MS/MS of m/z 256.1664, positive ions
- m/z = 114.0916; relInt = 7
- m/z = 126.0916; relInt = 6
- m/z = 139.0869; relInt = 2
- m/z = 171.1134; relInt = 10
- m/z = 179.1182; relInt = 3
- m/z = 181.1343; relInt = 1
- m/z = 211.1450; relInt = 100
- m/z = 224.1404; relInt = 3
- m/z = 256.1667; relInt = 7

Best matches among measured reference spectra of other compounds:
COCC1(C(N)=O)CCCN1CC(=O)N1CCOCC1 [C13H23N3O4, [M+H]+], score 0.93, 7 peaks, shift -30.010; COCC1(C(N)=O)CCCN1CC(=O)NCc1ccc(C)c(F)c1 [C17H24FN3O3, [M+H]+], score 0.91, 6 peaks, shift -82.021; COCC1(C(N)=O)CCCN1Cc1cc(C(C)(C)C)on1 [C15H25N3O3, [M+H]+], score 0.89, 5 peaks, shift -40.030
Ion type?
[M+H]+
Candidate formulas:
C9H22FN3O4 (-1.2 ppm), C12H21N3O3 (+3.3 ppm), C10H23F2N3S (+4.1 ppm), C12H21F4N (-7.4 ppm); 6 CHNOPSFCl formulas within 10 ppm
What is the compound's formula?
C12H21N3O3
Losses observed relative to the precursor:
CH3NO (formamide (or NH3 + CO)) to 211.1450
Compound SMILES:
COCC1(C(N)=O)CCCN1CC(=O)N1CCC1
Which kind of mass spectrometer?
Bruker timsTOF Pro 2
CE:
20 eV
CCS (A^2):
157.1
